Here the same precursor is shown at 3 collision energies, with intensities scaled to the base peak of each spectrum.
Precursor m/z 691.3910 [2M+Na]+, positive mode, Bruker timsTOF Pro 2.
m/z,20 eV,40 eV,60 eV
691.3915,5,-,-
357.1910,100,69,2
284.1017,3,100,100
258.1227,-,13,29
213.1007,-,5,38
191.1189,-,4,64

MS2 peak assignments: 284.1017 C13H15N3NaO3+; 258.1227 C14H16N3O2+; 213.1007 C11H14N2NaO+; 191.1189 C11H15N2O+
What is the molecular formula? C17H26N4O3
Library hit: 3-({2-[(tert-butylcarbamoyl)amino]-2-oxoethyl}(3-methylphenyl)amino)propanamide
Structure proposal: Cc1cccc(N(CCC(N)=O)CC(=O)NC(=O)NC(C)(C)C)c1
